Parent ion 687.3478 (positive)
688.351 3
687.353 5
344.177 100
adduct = [2M+H]+
formula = C19H22FN3O2
instrument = Bruker timsTOF Pro 2
collision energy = 20 eV
ccs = 248.2
